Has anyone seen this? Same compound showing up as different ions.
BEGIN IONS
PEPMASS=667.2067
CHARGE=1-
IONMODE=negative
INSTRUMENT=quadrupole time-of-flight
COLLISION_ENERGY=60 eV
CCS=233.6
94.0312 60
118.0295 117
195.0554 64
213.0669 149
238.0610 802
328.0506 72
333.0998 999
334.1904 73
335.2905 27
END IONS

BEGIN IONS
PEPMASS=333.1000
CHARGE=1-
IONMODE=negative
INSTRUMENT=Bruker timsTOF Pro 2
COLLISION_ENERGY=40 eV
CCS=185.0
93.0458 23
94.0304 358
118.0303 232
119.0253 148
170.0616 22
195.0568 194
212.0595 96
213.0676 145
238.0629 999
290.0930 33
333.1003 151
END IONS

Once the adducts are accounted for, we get 334.1070 from 667.2067 as [2M-H]-; 334.1073 from 333.1000 as [M-H]-.
1. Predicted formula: C18H14N4O3
2. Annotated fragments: from the [2M-H]- precursor, 333.0998 C18H13N4O3-; 238.0610 C13H8N3O2-; 213.0669 C12H9N2O2-; 195.0554 C12H7N2O-; 118.0295 C7H4NO-
3. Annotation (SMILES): c1ccc(NC(=O)c2ccc(NC(=O)c3cc[nH]c(=O)c3)cc2)cn1
